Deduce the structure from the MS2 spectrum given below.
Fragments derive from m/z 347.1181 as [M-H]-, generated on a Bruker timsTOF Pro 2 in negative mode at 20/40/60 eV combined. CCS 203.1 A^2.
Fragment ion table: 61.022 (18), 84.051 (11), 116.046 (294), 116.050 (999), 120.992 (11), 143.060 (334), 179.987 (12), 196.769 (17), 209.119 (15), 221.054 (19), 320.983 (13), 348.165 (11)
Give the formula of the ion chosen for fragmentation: C16H19N4O3S-
So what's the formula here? C16H20N4O3S
Elucidated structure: c1ccccc1-n1nccc1C(=O)NCC1CCN(S(C)(=O)=O)C1
Substance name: N-[(1-methanesulfonylpyrrolidin-3-yl)methyl]-1-phenyl-1H-pyrazole-5-carboxamide
